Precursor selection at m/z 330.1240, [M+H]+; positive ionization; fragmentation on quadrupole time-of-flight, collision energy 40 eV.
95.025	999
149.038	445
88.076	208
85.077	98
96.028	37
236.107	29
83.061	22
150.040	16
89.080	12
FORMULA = C12H19N5O4S
FRAGMENTS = 149.038 C4H9N2O2S+; 95.025 C4H3N2O+; 88.076 C4H10NO+; 85.077 C4H9N2+
SMILES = O=C(c1cn[nH]c1)N1CCN(S(=O)(=O)N2CCOCC2)CC1
